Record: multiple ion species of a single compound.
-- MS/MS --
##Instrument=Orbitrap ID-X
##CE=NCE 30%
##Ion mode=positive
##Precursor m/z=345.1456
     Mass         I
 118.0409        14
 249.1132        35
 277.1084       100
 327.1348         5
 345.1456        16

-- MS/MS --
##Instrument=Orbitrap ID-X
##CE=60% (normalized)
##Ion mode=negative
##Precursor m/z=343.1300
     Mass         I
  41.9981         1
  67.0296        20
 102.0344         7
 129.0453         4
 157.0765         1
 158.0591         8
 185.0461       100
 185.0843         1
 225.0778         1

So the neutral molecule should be 344.1383 from 345.1456 as [M+H]+, 344.1373 from 343.1300 as [M-H]-.
FORMULA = C19H16N6O
FRAGMENTS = from the [M+H]+ precursor, 327.1348 C19H15N6+; 277.1084 C16H13N4O+; 249.1132 C15H13N4+
SMILES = O=C(Nc1cc(-c2ccncc2)[nH]n1)c1ccc(Cn2cccn2)cc1
